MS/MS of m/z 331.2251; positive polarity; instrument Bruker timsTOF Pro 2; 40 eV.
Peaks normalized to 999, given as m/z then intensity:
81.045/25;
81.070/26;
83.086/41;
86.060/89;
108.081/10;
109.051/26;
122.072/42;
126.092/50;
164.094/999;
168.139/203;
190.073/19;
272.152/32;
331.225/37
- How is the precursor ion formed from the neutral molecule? [M+H]+
- Proposed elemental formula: C17H26N6O
- Translate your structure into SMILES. Cc1nc2ncnn2c(NC2CCCC(C(=O)NC(C)C)C2)c1C
- Best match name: 3-({5,6-dimethyl-[1,2,4]triazolo[1,5-a]pyrimidin-7-yl}amino)-N-(propan-2-yl)cyclohexane-1-carboxamide
